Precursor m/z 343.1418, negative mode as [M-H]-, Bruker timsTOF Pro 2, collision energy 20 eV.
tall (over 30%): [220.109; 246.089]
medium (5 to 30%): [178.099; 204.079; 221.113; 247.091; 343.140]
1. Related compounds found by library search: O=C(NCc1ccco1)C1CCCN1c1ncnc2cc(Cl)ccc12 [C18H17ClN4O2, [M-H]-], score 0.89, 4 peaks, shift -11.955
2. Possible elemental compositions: C17H26ClFN2S (+0.4 ppm), C17H20N4O4 (+1.8 ppm), C11H21N8O3P (+4.8 ppm), C10H25FN6O2S2 (+7.6 ppm); 61 CHNOPSFCl formulas within 10 ppm
3. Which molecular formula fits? C17H20N4O4
4. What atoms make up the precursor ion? C17H19N4O4-
5. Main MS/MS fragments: 246.089 C12H12N3O3-, 220.109 C11H14N3O2-, 204.079 C10H10N3O2-, 178.099 C9H12N3O-
6. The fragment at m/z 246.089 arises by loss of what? C5H7NO
7. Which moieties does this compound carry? amide, urea, benzene ring, furan
8. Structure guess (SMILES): CC(=O)Nc1cccc(CNC(=O)CNC(=O)NCc2ccco2)c1
